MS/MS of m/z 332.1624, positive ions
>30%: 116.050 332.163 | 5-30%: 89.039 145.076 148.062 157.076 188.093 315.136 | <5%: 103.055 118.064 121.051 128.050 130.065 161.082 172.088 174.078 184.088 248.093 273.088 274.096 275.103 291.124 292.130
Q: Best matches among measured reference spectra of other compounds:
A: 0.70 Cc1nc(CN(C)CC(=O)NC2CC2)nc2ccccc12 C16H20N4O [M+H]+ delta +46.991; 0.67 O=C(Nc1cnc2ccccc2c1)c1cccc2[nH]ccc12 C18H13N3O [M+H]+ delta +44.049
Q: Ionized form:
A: [M+H]+
Q: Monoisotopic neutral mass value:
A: 331.1545
Q: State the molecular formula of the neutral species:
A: C18H17N7
Q: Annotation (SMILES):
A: Cc1nc(CNc2ncnc3c2ncn3C2CC2)nc2ccccc12
Q: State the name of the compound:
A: 9-cyclopropyl-N-[(4-methylquinazolin-2-yl)methyl]-9H-purin-6-amine
Q: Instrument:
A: Bruker timsTOF Pro 2
Q: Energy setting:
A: stepped 20/40/60 eV
Q: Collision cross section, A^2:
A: 180.5
